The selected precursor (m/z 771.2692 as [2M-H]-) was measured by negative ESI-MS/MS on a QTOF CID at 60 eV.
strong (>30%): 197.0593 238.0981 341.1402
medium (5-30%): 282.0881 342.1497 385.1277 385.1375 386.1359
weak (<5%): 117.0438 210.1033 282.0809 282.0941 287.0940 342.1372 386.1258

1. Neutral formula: C22H18N4O3
2. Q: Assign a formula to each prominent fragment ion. 341.1402 C21H17N4O-
3. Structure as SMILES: O=C(O)C1CCC(c2nc3ccccc3c3nc(=O)c(-c4ccccc4)nn23)C1
